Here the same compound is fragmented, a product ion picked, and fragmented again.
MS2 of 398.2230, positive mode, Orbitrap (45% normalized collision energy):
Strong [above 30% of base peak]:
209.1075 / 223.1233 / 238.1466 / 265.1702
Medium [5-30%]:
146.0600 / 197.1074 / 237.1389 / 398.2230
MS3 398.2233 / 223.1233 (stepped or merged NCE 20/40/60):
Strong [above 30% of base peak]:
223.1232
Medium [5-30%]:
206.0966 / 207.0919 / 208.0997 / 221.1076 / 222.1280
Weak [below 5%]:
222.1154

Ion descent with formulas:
C26H28N3O+, minus C11H13NO gives C15H15N2+
adduct: [M+H]+
formula: C26H27N3O
smiles: CC1(C)CCN(CCOc2ccc3[nH]ccc3c2)c2ccc(-c3cccnc3)cc21
name: STAT5-IN-2
